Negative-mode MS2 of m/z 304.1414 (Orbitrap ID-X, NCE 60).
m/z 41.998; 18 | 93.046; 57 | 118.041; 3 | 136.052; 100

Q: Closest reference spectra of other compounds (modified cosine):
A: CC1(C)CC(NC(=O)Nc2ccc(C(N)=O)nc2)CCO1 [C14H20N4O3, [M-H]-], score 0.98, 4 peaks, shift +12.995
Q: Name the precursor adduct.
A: [M-H]-
Q: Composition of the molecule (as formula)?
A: C14H19N5O3
Q: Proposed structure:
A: CCC(=O)N1CCC(NC(=O)Nc2ccc(C(N)=O)nc2)C1
